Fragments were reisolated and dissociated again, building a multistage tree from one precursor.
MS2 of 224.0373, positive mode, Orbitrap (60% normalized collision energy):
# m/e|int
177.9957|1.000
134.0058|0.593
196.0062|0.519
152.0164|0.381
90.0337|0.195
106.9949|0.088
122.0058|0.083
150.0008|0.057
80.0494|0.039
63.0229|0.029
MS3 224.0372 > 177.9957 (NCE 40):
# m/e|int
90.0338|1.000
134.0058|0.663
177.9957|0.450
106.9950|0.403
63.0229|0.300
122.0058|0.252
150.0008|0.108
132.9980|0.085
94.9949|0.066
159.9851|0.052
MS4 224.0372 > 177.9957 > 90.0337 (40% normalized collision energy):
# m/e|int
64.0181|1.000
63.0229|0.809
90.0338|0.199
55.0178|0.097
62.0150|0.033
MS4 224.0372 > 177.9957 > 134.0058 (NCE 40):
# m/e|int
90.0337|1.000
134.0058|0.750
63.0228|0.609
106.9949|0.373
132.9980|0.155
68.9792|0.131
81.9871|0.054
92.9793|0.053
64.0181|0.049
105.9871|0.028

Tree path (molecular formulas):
C10H10NO3S+ -(C2H6O)-> C8H4NO2S+ -(CO2)-> C7H4NS+
Q: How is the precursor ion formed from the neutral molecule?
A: [M+H]+
Q: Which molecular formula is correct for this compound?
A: C10H9NO3S
Q: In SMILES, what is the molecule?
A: CCOc1ccnc2sc(C(=O)O)cc12
Q: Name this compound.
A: 4-Ethoxythieno[2,3-b]pyridine-2-carboxylic acid
